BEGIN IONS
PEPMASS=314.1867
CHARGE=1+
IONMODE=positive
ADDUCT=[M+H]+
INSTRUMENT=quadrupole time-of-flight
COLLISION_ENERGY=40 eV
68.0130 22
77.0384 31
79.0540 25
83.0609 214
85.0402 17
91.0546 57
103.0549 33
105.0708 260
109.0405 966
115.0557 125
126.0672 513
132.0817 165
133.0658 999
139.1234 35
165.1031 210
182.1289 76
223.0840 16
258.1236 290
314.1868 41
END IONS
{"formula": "C18H23N3O2", "smiles": "Cc1c(C(=O)NC2c3ccccc3CC2O)cnn1CC(C)C"}
